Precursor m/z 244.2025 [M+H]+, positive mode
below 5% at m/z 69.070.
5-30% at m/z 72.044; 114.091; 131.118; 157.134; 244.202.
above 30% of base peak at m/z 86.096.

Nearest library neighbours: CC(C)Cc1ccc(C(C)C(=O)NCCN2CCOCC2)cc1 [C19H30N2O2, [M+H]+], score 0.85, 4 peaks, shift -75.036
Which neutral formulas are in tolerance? C12H25N3O2 (+2.2 ppm)
Deduce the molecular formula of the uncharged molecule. C12H25N3O2
Which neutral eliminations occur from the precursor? C4H9NO (morpholine) to 157.134
Canonical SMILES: CCC(C)C(N)C(=O)NCCN1CCOCC1
Which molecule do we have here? (2S,3S)-2-Amino-3-methyl-N-(2-morpholinoethyl)pentanamide
Which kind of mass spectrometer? Orbitrap ID-X
Collision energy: 30% (normalized)
